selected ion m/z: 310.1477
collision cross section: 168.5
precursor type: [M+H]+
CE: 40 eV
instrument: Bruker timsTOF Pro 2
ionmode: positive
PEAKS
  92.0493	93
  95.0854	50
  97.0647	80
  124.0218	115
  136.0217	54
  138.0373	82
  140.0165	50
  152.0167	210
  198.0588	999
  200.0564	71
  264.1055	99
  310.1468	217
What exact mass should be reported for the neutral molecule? 309.1399
Interpret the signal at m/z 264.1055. C14H18NO2S+
Formula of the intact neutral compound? C16H23NO3S
In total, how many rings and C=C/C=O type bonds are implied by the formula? 6
Functional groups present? aniline nitrogen; benzene ring; piperidine
Canonical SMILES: CCS(=O)(=O)c1ccccc1N1CCC2OCCCC2C1
